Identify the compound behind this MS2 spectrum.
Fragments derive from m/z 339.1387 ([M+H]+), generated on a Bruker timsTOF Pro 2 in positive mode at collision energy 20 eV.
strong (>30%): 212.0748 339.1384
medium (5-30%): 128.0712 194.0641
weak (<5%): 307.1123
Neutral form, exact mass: 338.1300
Calculated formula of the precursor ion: C16H23N2O4S+
Key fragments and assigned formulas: 212.0748 C10H14NO2S+, 194.0641 C10H12NOS+, 128.0712 C6H10NO2+
m/z 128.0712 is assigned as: C6H10NO2+
Which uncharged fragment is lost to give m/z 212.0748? C6H9NO2
Neutral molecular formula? C16H22N2O4S
Note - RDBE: 7
Substructures: ester, methoxy, carbamate, pyrrolidine, thiazole
Known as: 1-(methoxycarbonyl)pyrrolidin-3-yl 2-cyclopentyl-4-methyl-1,3-thiazole-5-carboxylate
In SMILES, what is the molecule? COC(=O)N1CCC(OC(=O)c2sc(C3CCCC3)nc2C)C1
